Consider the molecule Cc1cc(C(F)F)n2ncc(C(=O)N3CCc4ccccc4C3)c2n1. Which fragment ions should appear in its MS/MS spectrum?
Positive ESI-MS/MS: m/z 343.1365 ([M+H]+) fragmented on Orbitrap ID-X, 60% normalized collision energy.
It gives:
m/z	Int.
228.0584	100
210.0479	41
71.0292	15
200.0634	11
98.0402	9
93.0084	7
190.0414	6
162.0465	5
155.0417	3
78.0339	3
182.0528	2
